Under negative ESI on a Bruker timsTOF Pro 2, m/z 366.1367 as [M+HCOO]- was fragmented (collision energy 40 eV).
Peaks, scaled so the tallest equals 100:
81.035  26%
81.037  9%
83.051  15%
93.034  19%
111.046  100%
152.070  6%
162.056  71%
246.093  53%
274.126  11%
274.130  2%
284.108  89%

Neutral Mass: 321.1376
Precursor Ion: C18H21FNO6-
Fragments: 284.108 C17H15FNO2-, 274.126 C16H17FNO2-, 246.093 C17H12NO-, 162.056 C9H8NO2-, 111.046 C6H7O2-, 93.034 C6H5O-, 83.051 C5H7O-, 81.035 C5H5O-
Formula: C17H20FNO4
Groups: amide; alcohol; benzene ring; aryl fluoride
Smiles: O=C(NC1CC(c2ccccc2F)C1)C1=CC(O)C(O)C(O)C1
Name: (3R,4S,5R)-3,4,5-trihydroxy-N-[(1r,3r)-3-(2-fluorophenyl)cyclobutyl]cyclohex-1-ene-1-carboxamide
